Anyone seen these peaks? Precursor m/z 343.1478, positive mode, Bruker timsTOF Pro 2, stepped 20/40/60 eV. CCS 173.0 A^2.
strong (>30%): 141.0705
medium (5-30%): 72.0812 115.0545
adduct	[M+H]+
neutral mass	342.1402
precursor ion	C19H23N2O2S+
fragments	141.0705 C11H9+, 72.0812 C4H10N+
formula	C19H22N2O2S
rdbe	10
groups	amide; thioether; benzene ring; pyrrolidine
name	2-{[(naphthalen-1-yl)methyl]sulfanyl}-N-[2-oxo-2-(pyrrolidin-1-yl)ethyl]acetamide
smiles	O=C(CSCc1cccc2ccccc12)NCC(=O)N1CCCC1
